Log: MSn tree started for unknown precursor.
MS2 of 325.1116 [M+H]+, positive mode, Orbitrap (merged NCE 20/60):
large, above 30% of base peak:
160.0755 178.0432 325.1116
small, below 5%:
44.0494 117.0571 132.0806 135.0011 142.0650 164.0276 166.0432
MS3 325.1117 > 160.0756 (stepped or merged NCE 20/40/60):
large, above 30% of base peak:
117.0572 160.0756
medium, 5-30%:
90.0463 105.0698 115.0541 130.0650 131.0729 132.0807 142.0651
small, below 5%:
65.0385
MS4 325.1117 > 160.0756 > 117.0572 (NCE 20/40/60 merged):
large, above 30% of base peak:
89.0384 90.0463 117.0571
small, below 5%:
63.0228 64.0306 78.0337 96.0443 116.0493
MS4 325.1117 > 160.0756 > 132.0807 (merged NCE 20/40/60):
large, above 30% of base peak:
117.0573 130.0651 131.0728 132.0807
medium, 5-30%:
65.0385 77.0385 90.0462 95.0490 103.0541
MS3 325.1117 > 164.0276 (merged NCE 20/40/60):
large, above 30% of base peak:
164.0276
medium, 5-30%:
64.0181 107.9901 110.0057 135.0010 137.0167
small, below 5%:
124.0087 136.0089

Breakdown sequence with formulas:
C17H17N4OS+ -(C7H7N3S)-> C10H10NO+ -(C2H3O)-> C8H7N+
C17H17N4OS+ -(C7H7N3S)-> C10H10NO+ -(CO)-> C9H10N+
C17H17N4OS+ -(C10H11NO)-> C7H6N3S+
Molecular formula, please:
C17H16N4OS
Any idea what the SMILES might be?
O=c1cccc2n1CC1CC2CN(c2ncnc3ccsc23)C1
